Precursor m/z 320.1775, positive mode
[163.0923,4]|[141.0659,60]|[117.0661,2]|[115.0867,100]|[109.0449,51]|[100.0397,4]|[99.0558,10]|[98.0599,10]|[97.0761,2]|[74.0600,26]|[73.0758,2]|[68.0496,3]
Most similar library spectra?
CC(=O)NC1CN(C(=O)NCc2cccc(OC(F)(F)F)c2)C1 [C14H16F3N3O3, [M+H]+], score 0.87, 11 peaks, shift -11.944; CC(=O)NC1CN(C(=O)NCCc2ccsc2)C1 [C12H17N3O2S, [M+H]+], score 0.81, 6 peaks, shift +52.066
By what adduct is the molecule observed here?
[M+H]+
From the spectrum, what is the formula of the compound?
C17H22FN3O2
Interpreted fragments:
141.0659 C6H9N2O2+, 115.0867 C5H11N2O+, 109.0449 C7H6F+
Informative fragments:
109.0449 = fluorobenzyl
List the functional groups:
amide; urea; benzene ring; aryl fluoride
Identified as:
3-acetamido-N-{[1-(4-fluorophenyl)cyclobutyl]methyl}azetidine-1-carboxamide
Compound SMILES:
CC(=O)NC1CN(C(=O)NCC2(c3ccc(F)cc3)CCC2)C1
Instrument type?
Bruker timsTOF Pro 2
CE:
40 eV
Collision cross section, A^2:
170.8
